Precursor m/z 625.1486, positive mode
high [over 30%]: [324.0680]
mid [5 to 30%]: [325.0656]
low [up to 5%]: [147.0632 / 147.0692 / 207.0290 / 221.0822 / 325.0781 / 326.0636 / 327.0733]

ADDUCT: [2M+Na]+
FORMULA: C13H16FNO4S
PRECURSOR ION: C26H32F2N2NaO8S2+
GROUPS: sulfonamide; benzene ring; morpholine; aryl fluoride
NAME: 6-(3-fluorobenzenesulfonyl)-2,9-dioxa-6-azaspiro[4.5]decane
SMILES: O=S(=O)(c1cccc(F)c1)N1CCOCC12CCOC2
INSTRUMENT: Bruker timsTOF Pro 2
COLLISION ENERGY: 20/40/60 eV combined
CCS: 236.8
